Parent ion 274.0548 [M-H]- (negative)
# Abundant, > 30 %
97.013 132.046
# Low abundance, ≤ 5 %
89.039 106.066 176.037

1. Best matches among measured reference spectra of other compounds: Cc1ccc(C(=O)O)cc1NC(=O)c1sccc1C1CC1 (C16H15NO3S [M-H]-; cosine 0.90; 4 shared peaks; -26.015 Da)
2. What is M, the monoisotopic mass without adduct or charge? 275.0616
3. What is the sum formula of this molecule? C14H13NO3S
4. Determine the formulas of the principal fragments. 132.046 C8H6NO-; 97.013 C5H5S-
5. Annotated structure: Cc1ccc(C(=O)Nc2ccc(C(=O)O)c(C)c2)s1
6. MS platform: Bruker timsTOF Pro 2
7. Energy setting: 40 eV
8. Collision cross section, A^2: 165.3
